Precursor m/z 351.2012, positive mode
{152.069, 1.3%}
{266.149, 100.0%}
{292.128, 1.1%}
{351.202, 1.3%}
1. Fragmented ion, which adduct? [M+H]+
2. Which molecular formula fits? C15H25F3N4O2
3. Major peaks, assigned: 266.149 C11H19F3N3O+
4. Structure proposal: CC(C)NC(=O)N1CCN(C2CCCN(CC(F)(F)F)C2=O)CC1
5. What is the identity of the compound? 4-[2-oxo-1-(2,2,2-trifluoroethyl)piperidin-3-yl]-N-(propan-2-yl)piperazine-1-carboxamide
6. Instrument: Bruker timsTOF Pro 2
7. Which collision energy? 20 eV
8. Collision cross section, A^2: 182.7
